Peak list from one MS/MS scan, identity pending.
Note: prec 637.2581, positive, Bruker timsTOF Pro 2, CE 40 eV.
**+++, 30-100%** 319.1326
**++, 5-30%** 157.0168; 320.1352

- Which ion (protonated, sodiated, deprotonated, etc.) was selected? [2M+H]+
- Exact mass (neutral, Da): 318.1247
- Fragmentation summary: 319.1326 C16H20ClN4O+, 157.0168 C6H6ClN2O+
- What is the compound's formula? C16H19ClN4O
- Proposed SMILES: n1c(C(=O)N2CCC(c3cnccc3C)C2)c(Cl)c(C)n1C
